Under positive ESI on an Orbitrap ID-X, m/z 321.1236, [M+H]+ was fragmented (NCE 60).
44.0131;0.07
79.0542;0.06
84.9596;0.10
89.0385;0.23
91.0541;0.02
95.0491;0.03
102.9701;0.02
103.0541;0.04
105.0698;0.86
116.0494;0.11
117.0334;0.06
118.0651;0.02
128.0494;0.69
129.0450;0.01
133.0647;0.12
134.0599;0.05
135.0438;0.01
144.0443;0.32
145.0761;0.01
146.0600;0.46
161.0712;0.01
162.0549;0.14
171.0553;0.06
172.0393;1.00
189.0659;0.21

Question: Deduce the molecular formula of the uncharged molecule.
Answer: C19H16N2O3
Question: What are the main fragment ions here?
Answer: 189.0659 C10H9N2O2+; 172.0393 C10H6NO2+; 162.0549 C9H8NO2+; 146.0600 C9H8NO+; 144.0443 C9H6NO+; 128.0494 C9H6N+; 105.0698 C8H9+; 89.0385 C7H5+
Question: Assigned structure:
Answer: CC1Oc2ccccc2C1NC(=O)c1c[nH]c(=O)c2ccccc12
